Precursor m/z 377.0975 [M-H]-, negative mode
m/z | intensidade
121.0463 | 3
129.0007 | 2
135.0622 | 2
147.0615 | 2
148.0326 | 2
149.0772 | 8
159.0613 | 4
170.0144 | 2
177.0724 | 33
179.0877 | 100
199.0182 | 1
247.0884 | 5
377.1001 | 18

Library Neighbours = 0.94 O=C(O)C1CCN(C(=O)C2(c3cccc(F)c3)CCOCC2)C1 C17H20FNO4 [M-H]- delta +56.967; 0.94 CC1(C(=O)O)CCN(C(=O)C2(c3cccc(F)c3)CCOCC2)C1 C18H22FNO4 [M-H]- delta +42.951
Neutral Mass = 378.1050
Formula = C18H19FN2O4S
Smiles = CCOC(=O)c1csc(NC(=O)C2(c3cccc(F)c3)CCOCC2)n1
Instrument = Bruker timsTOF Pro 2
Collision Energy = 40 eV
Ccs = 192.2
